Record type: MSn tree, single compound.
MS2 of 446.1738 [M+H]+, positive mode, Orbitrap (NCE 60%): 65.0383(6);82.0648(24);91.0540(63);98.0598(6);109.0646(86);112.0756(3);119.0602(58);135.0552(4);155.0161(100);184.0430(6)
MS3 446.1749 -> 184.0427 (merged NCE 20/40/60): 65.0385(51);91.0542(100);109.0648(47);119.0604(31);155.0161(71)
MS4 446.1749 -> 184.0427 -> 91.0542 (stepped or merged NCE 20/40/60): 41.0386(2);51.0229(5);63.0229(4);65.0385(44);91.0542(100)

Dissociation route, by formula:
C22H28N3O5S+ -(C14H18N2O3)-> C8H10NO2S+ -(CH3NO2S)-> C7H7+
1. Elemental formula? C22H27N3O5S
2. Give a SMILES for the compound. CCOC(=O)Nc1ccc(NC(=O)C2CCN(S(=O)(=O)c3ccc(C)cc3)CC2)cc1
